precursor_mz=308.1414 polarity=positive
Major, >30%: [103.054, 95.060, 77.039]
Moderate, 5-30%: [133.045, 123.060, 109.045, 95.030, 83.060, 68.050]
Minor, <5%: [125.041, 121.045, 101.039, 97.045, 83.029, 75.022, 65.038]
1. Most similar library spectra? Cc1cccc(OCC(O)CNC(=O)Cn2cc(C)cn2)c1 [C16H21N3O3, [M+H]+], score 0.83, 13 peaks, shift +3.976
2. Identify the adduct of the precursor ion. [M+H]+
3. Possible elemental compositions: C15H18FN3O3 (+2.9 ppm), C13H20F3N3S (+3.6 ppm), C13H18ClN7 (+9.4 ppm); 33 CHNOPSFCl formulas within 10 ppm
4. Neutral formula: C15H18FN3O3
5. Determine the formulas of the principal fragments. 133.045 C9H6F+, 109.045 C7H6F+, 103.054 C8H7+, 95.060 C5H7N2+, 95.030 C6H4F+, 83.060 C4H7N2+, 77.039 C6H5+, 68.050 C4H6N+
6. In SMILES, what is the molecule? Cc1cnn(CC(=O)NCC(O)COc2ccc(F)cc2)c1
7. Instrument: Bruker timsTOF Pro 2
8. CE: 60 eV
9. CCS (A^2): 169.7
